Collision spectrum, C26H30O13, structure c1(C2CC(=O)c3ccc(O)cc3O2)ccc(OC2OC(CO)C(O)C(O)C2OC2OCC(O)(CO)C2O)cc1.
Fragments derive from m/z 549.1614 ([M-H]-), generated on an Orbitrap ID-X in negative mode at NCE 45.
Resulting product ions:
119.0502 = 6% C8H7O-; 135.0088 = 12% C7H3O3-; 153.0192 = 10% C7H5O4-; 255.0665 = 100% C15H11O4-
